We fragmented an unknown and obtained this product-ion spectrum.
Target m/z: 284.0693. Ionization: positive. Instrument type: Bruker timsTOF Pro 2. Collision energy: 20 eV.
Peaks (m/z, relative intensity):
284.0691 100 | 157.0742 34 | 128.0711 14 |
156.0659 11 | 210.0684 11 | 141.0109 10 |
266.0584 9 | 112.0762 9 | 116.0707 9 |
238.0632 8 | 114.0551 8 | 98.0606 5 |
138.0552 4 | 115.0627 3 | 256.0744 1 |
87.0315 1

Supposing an [M+H]+ ion, M works out to 284.0693 - 1.0073 = 283.0620 Da.
At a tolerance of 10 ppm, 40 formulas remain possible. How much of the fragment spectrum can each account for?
C8H11F2N3O6 +1.5 ppm, 100%
C13H14ClNO4 +3.1 ppm, 100%
C12H14NO5P +3.8 ppm, 100%
Both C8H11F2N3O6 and C13H14ClNO4 rationalize the MS/MS pattern to the same extent, and the correct formula is C13H14ClNO4 (+3.1 ppm, RDBE 7).
Annotated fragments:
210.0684 C11H13ClNO+, loss of C2H2O3
157.0742 C7H11NO3+, loss of C6H4ClO
156.0659 C7H10NO3+, loss of C6H5ClO
141.0109 C7H6ClO+, loss of C6H9NO3
128.0711 C6H10NO2+, loss of C7H5ClO2
Record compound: 1-[2-(2-chlorophenoxy)acetyl]pyrrolidine-3-carboxylic acid [C13H14ClNO4] O=C(O)C1CCN(C(=O)COc2ccccc2Cl)C1
Isomers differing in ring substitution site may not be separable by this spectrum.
